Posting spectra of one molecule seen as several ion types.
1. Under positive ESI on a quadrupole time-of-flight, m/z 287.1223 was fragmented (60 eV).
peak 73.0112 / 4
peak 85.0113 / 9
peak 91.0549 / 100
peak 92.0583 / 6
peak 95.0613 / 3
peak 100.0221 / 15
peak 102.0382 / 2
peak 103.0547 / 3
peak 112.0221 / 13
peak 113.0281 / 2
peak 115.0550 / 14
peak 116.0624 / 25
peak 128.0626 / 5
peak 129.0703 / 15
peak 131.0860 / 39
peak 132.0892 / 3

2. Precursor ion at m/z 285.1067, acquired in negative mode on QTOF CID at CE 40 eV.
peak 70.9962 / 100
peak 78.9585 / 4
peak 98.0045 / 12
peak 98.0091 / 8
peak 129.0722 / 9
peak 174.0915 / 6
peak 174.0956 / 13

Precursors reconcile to 286.1150 from 287.1223 as [M+H]+; 286.1140 from 285.1067 as [M-H]-.
Molecular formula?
C16H18N2OS
Annotate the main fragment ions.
from the [M+H]+ precursor, 131.0860 C10H11+, 129.0703 C10H9+, 116.0624 C9H8+, 100.0221 C4H6NS+, 91.0549 C7H7+
Translate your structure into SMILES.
Cc1ncsc1CNC(=O)C1CCc2ccccc2C1
What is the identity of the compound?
N-[(4-methyl-1,3-thiazol-5-yl)methyl]-1,2,3,4-tetrahydronaphthalene-2-carboxamide
